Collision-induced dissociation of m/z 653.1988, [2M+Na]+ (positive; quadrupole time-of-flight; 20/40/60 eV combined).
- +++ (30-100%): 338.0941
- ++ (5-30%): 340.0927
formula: C16H17N3O2S
rdbe: 10
